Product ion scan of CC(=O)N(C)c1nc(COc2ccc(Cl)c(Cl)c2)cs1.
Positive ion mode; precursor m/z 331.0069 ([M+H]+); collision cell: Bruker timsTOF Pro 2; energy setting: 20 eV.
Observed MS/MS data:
ABUNDANT (>30%) at m/z 169.0437.
LESS ABUNDANT (5-30%) at m/z 127.0327, 128.0169.
LOW ABUNDANCE (<5%) at m/z 331.0071.
CCS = 173.2
